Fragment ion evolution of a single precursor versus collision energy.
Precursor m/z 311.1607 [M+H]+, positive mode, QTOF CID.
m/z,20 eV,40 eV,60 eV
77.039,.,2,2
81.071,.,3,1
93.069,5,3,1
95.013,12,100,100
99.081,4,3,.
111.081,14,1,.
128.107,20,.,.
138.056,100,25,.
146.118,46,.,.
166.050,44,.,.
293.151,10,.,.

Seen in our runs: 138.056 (C7H8NO2+) tops the low-energy scan, 95.013 (C5H3O2+) tops the high-energy scan.
{"fragments": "293.151 C15H21N2O4+; 166.050 C8H8NO3+; 146.118 C7H16NO2+; 138.056 C7H8NO2+; 128.107 C7H14NO+; 111.081 C7H11O+; 95.013 C5H3O2+", "formula": "C15H22N2O5", "smiles": "CC(C)CC(CNC(=O)C(C)NC(=O)c1ccco1)C(=O)O"}
